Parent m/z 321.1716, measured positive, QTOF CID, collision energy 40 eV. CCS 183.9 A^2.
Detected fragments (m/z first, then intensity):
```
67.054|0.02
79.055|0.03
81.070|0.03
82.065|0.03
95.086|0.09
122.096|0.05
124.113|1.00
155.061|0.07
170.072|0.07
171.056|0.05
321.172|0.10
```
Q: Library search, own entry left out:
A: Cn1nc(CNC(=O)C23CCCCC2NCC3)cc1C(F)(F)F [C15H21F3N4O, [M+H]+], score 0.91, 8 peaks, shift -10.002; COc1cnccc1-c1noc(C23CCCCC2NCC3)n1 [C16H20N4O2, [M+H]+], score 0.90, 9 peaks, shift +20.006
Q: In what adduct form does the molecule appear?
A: [M+H]+
Q: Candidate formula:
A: C19H20N4O
Q: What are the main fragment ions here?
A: 170.072 C10H8N3+, 124.113 C8H14N+, 95.086 C7H11+
Q: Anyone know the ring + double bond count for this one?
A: 12
Q: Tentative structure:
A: c1cc(-c2noc(C34CCCCC3NCC4)n2)c2cccnc2c1
